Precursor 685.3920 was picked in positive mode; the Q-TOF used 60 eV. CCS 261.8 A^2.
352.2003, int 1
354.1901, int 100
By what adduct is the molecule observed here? [2M+Na]+. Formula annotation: C17H25N5O2. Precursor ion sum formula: C34H50N10NaO4+.
